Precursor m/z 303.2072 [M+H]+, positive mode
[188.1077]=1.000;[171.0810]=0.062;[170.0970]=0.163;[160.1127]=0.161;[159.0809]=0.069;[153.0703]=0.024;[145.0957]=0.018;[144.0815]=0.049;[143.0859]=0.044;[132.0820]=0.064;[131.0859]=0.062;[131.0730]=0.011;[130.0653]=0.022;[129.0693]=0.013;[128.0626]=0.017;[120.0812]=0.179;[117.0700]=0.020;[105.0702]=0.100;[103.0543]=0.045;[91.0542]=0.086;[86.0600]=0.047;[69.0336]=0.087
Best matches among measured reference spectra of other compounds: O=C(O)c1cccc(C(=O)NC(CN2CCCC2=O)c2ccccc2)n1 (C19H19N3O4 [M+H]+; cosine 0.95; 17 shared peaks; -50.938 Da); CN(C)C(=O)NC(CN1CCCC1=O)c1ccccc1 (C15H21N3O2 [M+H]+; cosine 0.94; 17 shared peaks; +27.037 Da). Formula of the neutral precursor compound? C18H26N2O2. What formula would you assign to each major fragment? 188.1077 C12H14NO+, 170.0970 C12H12N+, 160.1127 C11H14N+, 120.0812 C8H10N+, 105.0702 C8H9+. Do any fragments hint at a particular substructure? 91.0542 = benzyl/tropylium. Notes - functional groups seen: lactam; secondary amine; benzene ring. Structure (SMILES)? O=C1CCCN1CC(NCC1CCCCO1)c1ccccc1. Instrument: Bruker timsTOF Pro 2. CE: 40 eV. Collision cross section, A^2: 174.2.
